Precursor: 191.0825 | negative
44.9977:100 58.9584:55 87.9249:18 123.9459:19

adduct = [M-H]-
formula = C10H12N2O2
instrument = Orbitrap ID-X
collision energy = NCE 60%
